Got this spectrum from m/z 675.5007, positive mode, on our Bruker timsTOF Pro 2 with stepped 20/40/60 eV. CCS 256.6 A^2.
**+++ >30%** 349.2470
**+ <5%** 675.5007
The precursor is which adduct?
[2M+Na]+
What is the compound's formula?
C18H34N2O3
Annotated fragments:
349.2470 C18H34N2NaO3+
